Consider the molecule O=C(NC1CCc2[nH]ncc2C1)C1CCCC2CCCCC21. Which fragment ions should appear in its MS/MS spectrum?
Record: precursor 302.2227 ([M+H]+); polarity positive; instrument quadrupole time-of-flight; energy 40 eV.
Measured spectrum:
x = { 182.1543,138.1028,137.1328,121.0764,95.0860,94.0655,81.0703,77.0390 };
ab = { 133,153,68,999,146,134,223,25 };
ann = ["C11H20NO+","C7H12N3+","C10H17+","C7H9N2+","C7H11+","C6H8N+","C6H9+",""]
